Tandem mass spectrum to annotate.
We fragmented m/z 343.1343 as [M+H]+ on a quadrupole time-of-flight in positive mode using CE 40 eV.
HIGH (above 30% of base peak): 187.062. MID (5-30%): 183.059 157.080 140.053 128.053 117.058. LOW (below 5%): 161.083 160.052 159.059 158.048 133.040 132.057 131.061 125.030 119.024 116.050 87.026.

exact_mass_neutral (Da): 342.1263
What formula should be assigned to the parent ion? C16H19N6OS+
Dominant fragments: 187.062 C9H7N4O+; 183.059 C8H11N2OS+; 157.080 C7H13N2S+; 140.053 C7H10NS+; 128.053 C6H10NS+
Suggest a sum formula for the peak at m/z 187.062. C9H7N4O+
How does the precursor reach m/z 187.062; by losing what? C7H12N2S
MolecularFormula: C16H18N6OS
Rings/DBs: 11
Substructures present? urea; pyridine; pyrazole; thiazole
What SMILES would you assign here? CCc1cnc(CCNC(=O)Nc2ccc(-n3cccn3)nc2)s1
